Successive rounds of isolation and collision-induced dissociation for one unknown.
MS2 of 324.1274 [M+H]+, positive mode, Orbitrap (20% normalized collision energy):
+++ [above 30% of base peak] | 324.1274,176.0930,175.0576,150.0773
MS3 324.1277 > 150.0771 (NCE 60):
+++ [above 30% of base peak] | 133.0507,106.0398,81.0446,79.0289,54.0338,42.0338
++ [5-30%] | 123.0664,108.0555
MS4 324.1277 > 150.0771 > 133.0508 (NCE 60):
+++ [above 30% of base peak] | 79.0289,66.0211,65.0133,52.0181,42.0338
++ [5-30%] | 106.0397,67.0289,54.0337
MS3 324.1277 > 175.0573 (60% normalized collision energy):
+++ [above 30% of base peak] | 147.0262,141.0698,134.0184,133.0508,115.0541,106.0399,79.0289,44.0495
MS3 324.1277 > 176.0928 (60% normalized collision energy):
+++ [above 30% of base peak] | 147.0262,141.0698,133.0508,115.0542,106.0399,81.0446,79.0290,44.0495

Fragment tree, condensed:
C17H18N5S+ -(C11H10S)-> C6H8N5+ -(H3N)-> C6H5N4+
C17H18N5S+ -(C6H7N5)-> C11H11S+
C17H18N5S+ -(C9H8S)-> C8H10N5+
Q: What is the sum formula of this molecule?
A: C17H17N5S
Q: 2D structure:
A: CC(Cc1csc2ccccc12)Nc1ncnc2c1ncn2C
